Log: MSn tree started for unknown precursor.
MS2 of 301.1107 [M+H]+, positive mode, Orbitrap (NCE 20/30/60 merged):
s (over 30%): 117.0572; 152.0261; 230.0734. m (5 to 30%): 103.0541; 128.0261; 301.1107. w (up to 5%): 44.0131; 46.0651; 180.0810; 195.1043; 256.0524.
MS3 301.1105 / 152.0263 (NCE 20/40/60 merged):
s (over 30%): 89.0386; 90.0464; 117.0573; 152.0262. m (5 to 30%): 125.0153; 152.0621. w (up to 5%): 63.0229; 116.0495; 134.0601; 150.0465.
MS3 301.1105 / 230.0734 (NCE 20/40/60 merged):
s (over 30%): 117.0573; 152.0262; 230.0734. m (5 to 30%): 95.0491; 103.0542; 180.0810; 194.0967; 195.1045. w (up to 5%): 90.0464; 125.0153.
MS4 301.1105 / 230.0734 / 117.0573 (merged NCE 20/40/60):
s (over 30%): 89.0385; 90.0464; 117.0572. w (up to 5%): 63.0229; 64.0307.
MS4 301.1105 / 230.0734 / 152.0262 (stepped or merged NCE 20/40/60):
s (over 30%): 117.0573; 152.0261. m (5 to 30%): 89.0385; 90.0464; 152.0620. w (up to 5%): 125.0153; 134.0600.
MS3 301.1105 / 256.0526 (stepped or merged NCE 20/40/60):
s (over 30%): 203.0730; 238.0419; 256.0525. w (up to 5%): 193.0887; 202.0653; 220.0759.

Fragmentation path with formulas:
C17H18ClN2O+, minus C9H11NO gives C8H7ClN+
C17H18ClN2O+, minus C3H5NO gives C14H13ClN+, minus C6H6Cl gives C8H7N+
C17H18ClN2O+, minus C3H5NO gives C14H13ClN+, minus C6H6 gives C8H7ClN+
C17H18ClN2O+, minus C2H7N gives C15H11ClNO+
1. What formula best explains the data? C17H17ClN2O
2. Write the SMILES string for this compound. CCN=C1Nc2ccc(Cl)cc2C(C)(c2ccccc2)O1
